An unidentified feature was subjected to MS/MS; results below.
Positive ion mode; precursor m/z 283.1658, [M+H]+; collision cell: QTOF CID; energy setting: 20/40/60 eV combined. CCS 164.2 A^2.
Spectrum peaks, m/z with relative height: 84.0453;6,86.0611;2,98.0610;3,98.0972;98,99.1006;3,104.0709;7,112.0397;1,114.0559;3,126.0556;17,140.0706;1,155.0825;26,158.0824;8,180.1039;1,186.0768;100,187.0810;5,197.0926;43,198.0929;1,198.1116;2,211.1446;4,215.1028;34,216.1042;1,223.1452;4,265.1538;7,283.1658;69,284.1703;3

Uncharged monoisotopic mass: 282.1580. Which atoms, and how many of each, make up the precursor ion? C14H23N2O4+. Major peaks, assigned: 265.1538 C14H21N2O3+; 215.1028 C9H15N2O4+; 197.0926 C9H13N2O3+; 186.0768 C8H12NO4+; 158.0824 C7H12NO3+; 155.0825 C7H11N2O2+; 126.0556 C6H8NO2+; 98.0972 C6H12N+. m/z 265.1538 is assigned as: C14H21N2O3+. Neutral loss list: H2O (water) to 265.1538. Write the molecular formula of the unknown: C14H22N2O4. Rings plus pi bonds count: 5. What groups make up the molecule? carboxylic acid; amide; lactam. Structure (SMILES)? C(=O)(C1CC(=O)N(C2CCCC2)C1)N(C)CCC(=O)O.
